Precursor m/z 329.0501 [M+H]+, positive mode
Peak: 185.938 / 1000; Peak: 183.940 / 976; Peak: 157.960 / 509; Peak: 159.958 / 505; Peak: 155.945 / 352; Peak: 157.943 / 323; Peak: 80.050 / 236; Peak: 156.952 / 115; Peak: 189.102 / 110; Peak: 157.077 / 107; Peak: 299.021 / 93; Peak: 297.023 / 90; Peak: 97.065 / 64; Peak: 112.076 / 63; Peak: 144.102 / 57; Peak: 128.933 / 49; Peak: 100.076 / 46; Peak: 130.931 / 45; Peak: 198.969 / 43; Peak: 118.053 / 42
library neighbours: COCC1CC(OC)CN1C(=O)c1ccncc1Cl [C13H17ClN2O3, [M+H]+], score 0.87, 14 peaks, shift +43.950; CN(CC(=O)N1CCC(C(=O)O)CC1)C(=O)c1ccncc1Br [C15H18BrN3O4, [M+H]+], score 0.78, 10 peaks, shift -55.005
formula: C13H17BrN2O3
fragments: 297.023 C12H14BrN2O2+; 189.102 C11H13N2O+; 183.940 C6H3BrNO+; 157.960 C5H5BrN+; 157.077 C10H9N2+; 156.952 C5H4BrN+; 155.945 C5H3BrN+; 80.050 C5H6N+
groups: amide; methoxy; pyridine; pyrrolidine; aryl bromide
smiles: C(=O)(c1ccncc1Br)N1CC(OC)CC1COC
instrument: Bruker timsTOF Pro 2
collision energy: 40 eV
ccs: 165.4
